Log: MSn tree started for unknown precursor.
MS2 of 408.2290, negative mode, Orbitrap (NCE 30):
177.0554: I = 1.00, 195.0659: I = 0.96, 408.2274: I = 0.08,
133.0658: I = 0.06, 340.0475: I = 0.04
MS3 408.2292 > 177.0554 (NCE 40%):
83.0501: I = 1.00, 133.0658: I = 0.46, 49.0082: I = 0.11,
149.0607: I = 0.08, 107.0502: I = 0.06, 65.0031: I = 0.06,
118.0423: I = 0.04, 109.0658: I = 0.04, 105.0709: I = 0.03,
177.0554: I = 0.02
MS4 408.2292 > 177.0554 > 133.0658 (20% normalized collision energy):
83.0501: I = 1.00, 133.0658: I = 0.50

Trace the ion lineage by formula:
C24H30N3O3- -(C14H21N3)-> C10H9O3- -(CO2)-> C9H9O-
1. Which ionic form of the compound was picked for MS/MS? [M-H]-
2. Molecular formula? C24H31N3O3
3. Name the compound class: Benzenoids > Benzene and substituted derivatives > Benzoic acids and derivatives
4. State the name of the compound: Onalespib
5. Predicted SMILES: CC(C)c1cc(C(=O)N2Cc3ccc(CN4CCN(C)CC4)cc3C2)c(O)cc1O
